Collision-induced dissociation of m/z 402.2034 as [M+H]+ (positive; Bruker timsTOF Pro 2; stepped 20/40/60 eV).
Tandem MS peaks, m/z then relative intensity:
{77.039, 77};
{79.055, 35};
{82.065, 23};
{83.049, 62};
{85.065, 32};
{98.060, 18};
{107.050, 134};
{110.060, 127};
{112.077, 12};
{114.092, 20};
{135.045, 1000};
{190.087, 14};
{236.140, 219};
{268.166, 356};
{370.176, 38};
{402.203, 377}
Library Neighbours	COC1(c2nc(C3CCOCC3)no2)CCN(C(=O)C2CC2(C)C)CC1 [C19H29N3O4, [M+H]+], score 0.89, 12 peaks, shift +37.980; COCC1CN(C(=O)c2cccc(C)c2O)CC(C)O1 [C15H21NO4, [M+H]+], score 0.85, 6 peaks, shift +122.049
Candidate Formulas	C18H28FN3O6 (-0.2 ppm), C19H32NO6P (-1.5 ppm), C21H27N3O5 (+2.6 ppm), C14H30ClF2N7S (+5.3 ppm), C13H28FN5O8 (+9.8 ppm); 85 CHNOPSFCl formulas within 10 ppm
Formula	C21H27N3O5
Fragments	268.166 C13H22N3O3+; 236.140 C12H18N3O2+; 135.045 C8H7O2+
Smiles	COC1(c2nc(C3CCOCC3)no2)CCN(C(=O)c2cc(C)ccc2O)CC1
